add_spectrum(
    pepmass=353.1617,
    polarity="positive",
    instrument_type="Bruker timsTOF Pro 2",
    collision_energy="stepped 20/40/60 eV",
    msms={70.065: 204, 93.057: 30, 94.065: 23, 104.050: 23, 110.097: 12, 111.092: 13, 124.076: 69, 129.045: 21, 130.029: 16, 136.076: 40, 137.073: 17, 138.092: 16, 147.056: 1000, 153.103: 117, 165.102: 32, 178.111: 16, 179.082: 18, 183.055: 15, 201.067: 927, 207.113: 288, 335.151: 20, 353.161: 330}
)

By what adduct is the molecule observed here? [M+H]+
Precursor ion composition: C19H21N4O3+
Can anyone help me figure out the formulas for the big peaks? 207.113 C11H15N2O2+; 201.067 C11H9N2O2+; 165.102 C9H13N2O+; 153.103 C8H13N2O+; 147.056 C8H7N2O+; 136.076 C8H10NO+; 124.076 C7H10NO+; 70.065 C4H8N+
Assign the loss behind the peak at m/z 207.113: C8H6N2O
Deduce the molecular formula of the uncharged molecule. C19H20N4O3
Identify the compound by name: 3-{3-[2-(5-methyl-1,2-oxazol-3-yl)pyrrolidin-1-yl]-3-oxopropyl}-3,4-dihydroquinazolin-4-one
What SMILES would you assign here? Cc1cc(C2CCCN2C(=O)CCn2cnc3ccccc3c2=O)no1
